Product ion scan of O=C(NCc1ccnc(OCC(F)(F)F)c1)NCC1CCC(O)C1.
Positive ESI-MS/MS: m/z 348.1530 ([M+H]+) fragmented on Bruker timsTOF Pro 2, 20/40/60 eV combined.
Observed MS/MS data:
mz 348.154 intens 28 C15H21F3N3O3+
mz 330.143 intens 51 C15H19F3N3O2+
mz 233.054 intens 100 C9H8F3N2O2+
mz 213.048 intens 11
mz 207.074 intens 3 C8H10F3N2O+
mz 205.059 intens 4 C8H8F3N2O+
mz 190.049 intens 4
mz 178.049 intens 3
mz 171.050 intens 5
mz 151.051 intens 2 C7H7N2O2+
mz 150.043 intens 4
mz 133.041 intens 14
mz 105.046 intens 4
mz 98.097 intens 18 C6H12N+
mz 90.034 intens 3
mz 81.071 intens 7 C6H9+
